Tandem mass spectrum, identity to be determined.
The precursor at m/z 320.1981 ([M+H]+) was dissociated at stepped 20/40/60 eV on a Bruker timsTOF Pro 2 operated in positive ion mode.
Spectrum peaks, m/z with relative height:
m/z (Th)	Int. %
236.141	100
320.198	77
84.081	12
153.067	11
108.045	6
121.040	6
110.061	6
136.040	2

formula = C17H25N3O3
smiles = C1(NC(=O)c2cccc(=O)n2C)CCN(C(=O)CC(C)C)CC1
